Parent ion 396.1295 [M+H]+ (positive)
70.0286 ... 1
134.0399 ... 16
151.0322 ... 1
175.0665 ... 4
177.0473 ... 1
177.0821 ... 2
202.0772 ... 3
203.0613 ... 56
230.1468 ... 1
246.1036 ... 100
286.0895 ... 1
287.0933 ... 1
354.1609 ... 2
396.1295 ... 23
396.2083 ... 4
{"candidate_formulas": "C17H19F2N5O2S (-1.3 ppm), C20H18FN5OS (+1.6 ppm), C14H26ClF3NO4P (-4.5 ppm); 74 CHNOPSFCl formulas within 5 ppm", "formula": "C20H18FN5OS", "smiles": "Cn1nc(-c2ccc(F)cc2)cc1C(=O)NCCn1ccc(-c2ccsc2)n1", "instrument": "Orbitrap ID-X", "collision_energy": "merged NCE 20/30/60"}
